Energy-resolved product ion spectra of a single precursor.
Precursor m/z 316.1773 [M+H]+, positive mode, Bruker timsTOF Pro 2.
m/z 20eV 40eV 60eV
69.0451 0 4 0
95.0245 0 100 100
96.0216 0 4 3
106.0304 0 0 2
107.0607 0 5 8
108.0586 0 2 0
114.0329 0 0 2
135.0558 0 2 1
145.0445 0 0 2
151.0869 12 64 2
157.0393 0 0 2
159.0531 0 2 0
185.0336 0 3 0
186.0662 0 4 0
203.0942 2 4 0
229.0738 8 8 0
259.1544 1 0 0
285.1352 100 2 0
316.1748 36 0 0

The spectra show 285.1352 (C15H17N4O2+) as the strongest signal at low energy, with 95.0245 (C4H3N2O+) taking its place at high energy.
1. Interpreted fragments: 285.1352 C15H17N4O2+, 151.0869 C8H11N2O+, 95.0245 C4H3N2O+
2. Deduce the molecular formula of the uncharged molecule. C16H21N5O2
3. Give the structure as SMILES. CNC(=O)Nc1ccc(NC(=O)c2cnn(CC(C)C)c2)cc1
